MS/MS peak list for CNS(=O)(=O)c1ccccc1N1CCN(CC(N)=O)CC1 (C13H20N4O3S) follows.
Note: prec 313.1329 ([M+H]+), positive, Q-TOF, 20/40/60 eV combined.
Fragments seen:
abundant (> 30 %) | 313.1332 [C13H21N4O3S+]
less abundant (5–30 %) | 145.0769	148.0222 [C8H6NS+]	150.0376 [C8H8NS+]	178.0330 [C9H8NOS+]	206.0510 [C10H10N2OS+]	268.1116 [C12H18N3O2S+]	282.0911 [C12H16N3O3S+]
Ion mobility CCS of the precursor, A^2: 167.9
